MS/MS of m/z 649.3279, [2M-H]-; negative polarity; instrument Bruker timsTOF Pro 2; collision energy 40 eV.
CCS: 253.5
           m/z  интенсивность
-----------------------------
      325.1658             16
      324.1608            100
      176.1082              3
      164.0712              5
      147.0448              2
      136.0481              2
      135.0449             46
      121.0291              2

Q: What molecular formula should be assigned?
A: C20H23NO3
Q: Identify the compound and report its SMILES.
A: CCCC(C(=O)N1CCOc2ccc(O)cc2C1)c1ccccc1
